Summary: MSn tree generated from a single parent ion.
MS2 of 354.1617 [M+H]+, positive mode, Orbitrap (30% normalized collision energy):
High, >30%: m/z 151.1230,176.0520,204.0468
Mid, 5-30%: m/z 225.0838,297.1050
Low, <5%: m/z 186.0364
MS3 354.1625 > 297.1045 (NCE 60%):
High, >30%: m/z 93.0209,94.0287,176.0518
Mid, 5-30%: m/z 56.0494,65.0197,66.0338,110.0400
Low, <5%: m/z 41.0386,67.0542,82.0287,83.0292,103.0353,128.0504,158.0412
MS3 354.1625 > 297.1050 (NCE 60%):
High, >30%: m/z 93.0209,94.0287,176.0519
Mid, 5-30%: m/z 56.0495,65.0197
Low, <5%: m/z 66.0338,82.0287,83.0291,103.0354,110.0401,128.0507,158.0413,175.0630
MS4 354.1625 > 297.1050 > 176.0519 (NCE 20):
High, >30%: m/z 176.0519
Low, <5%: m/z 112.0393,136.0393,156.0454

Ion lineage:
C17H22F2N3O3+ -(C3H7N)-> C14H15F2N2O3+
C17H22F2N3O3+ -(C3H7N)-> C14H15F2N2O3+
1. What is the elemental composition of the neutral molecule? C17H21F2N3O3
2. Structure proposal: O=C(NC1CC1)C1CCCN(C(=O)c2cccc(OCC(F)F)n2)C1
